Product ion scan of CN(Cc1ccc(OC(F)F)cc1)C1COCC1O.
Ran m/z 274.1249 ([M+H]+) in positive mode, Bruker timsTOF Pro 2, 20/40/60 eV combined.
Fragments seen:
{77.039, 8} / {107.050, 84} C7H7O+ / {157.047, 100} C8H7F2O+ / {274.126, 4} C13H18F2NO3+
CCS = 161.9
